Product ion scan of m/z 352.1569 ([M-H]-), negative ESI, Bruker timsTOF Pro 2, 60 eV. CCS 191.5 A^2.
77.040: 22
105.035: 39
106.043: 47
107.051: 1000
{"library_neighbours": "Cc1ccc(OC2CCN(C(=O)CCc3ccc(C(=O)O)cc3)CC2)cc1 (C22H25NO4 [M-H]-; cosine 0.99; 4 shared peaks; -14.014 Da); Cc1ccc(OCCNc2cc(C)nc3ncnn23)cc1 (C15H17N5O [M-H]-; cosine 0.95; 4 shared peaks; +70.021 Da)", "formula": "C21H23NO4", "fragments": "107.051 C7H7O-; 106.043 C7H6O-; 105.035 C7H5O-", "smiles": "Cc1ccc(OCC(=O)N2CCC(C(=O)O)(c3ccccc3)CC2)cc1", "name": "1-[2-(4-methylphenoxy)acetyl]-4-phenylpiperidine-4-carboxylic acid"}
